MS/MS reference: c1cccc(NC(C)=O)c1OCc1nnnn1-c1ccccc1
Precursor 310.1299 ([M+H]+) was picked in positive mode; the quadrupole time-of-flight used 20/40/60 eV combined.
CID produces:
data = [(268.120, 43, "C14H14N5O+"), (240.114, 4), (210.103, 13), (159.067, 11, "C8H7N4+"), (131.061, 36), (122.060, 100, "C7H8NO+"), (119.061, 4), (109.053, 29), (108.045, 5, "C6H6NO+"), (104.050, 4, "C7H6N+"), (95.050, 6, "C6H7O+"), (94.066, 32, "C6H8N+"), (93.057, 4, "C6H7N+"), (92.050, 14, "C6H6N+"), (80.050, 7, "C5H6N+"), (77.039, 27, "C6H5+")]
CCS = 167.8
